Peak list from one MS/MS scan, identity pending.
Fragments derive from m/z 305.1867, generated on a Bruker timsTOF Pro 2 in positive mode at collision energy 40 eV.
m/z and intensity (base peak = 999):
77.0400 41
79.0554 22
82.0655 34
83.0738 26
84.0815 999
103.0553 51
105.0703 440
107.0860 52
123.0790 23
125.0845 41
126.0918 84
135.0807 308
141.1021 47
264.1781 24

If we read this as [M+H]+, the neutral should be 305.1867 - 1.0073 = 304.1794 Da.
Taking C17H24N2O3 from the 15 candidates at 10 ppm (+2.4 ppm error, RDBE 7).
Candidate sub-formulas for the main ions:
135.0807 C9H11O+, loss of C8H14N2O2
126.0918 C7H12NO+, loss of C10H13NO2
107.0860 C8H11+, loss of C9H14N2O3
105.0703 C8H9+, loss of C9H16N2O3
84.0815 C5H10N+, loss of C12H15NO3; tetrahydropyridinium (piperidine type)
Portions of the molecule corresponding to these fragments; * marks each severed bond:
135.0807 *COc1cc(C)ccc1C
126.0918 *C1CCN(C(C)=O)CC1
107.0860 *c1cc(C)ccc1C
105.0703 *c1cc(C)ccc1C
In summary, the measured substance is CC(=O)N1CCC(NC(=O)COc2cc(C)ccc2C)CC1, of composition C17H24N2O3.
